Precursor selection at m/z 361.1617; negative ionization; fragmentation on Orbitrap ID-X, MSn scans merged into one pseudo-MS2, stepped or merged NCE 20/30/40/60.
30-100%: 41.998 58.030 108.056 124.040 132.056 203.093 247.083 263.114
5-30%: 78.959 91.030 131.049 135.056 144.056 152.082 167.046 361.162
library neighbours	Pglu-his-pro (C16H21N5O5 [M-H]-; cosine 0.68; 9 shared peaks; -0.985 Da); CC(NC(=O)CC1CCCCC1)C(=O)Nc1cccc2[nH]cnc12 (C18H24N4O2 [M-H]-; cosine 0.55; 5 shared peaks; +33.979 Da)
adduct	[M-H]-
formula	C16H22N6O4
precursor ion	C16H21N6O4-
smiles	NC(=O)C1CCCN1C(=O)C(Cc1cnc[nH]1)NC(=O)C1CCC(=O)N1
name	protirelin
reported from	Homo sapiens
